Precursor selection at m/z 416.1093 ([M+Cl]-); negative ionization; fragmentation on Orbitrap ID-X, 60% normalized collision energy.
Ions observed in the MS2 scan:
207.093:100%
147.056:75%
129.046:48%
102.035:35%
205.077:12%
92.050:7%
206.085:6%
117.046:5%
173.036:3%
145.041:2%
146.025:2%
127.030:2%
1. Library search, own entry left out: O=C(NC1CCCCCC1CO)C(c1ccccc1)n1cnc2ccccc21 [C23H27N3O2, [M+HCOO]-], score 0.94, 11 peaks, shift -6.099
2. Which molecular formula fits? C20H17F2N5O
3. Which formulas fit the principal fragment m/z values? 207.093 C14H11N2-; 205.077 C14H9N2-; 129.046 C8H5N2-; 117.046 C7H5N2-; 102.035 C7H4N-
4. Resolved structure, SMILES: c12ccccc1n(C(C(=O)Nc1cnn(C)c1C(F)F)c1ccccc1)cn2
